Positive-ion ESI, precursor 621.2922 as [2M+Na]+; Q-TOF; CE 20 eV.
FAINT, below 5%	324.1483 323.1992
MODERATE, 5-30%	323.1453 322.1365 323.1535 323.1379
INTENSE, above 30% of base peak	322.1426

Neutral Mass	299.1521
Formula	C18H21NO3
Precursor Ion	C36H42N2NaO6+
